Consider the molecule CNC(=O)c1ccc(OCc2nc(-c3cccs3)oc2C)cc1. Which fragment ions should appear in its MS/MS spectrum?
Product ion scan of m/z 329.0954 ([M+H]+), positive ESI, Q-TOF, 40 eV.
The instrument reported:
{"peakList": [[69.0335,3],[110.0064,100],[110.9908,6],[112.0019,5],[121.0287,21],[152.0716,8],[178.0327,76],[180.0291,4]]}
Ion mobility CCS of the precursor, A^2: 176.9
